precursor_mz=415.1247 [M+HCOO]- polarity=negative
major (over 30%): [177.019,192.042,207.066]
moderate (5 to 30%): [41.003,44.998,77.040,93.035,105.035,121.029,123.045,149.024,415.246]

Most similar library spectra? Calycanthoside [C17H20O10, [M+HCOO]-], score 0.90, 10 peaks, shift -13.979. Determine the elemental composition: C17H22O9. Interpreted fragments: 207.066 C11H11O4-, 192.042 C10H8O4-, 149.024 C8H5O3-, 121.029 C7H5O2-, 44.998 CHO2-. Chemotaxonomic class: Organooxygen compounds / Carbohydrates and carbohydrate conjugates. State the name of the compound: sinapaldehyde glucoside. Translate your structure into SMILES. COc1cc(C=CC=O)cc(OC)c1OC1OC(CO)C(O)C(O)C1O. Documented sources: Ilex rotunda, Eleutherococcus senticosus, Magnolia officinalis, Magnolia champaca. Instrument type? Orbitrap ID-X, MSn scans merged into one pseudo-MS2. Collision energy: stepped or merged NCE 20/30/40/60.
